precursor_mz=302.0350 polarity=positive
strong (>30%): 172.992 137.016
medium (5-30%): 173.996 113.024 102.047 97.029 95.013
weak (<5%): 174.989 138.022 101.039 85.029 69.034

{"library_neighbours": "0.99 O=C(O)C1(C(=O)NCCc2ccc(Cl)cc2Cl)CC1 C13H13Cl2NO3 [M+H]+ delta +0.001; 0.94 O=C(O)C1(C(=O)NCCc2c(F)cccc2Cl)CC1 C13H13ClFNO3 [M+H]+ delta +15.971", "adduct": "[M+H]+", "candidate_formulas": "C13H13Cl2NO3 (+1.6 ppm), C6H10Cl2FN7O2 (+6.7 ppm), C11H11NO7S (+7.0 ppm), C14H5F2N3O3 (-7.2 ppm), C12H10ClF2N3S (+8.4 ppm); 59 CHNOPSFCl formulas within 10 ppm", "formula": "C13H13Cl2NO3", "precursor_ion": "C13H14Cl2NO3+", "rdbe": "7", "smiles": "O=C(NCCc1c(Cl)cccc1Cl)C1(C(=O)O)CC1", "instrument": "Bruker timsTOF Pro 2", "collision_energy": "40 eV", "ccs": "161.3"}
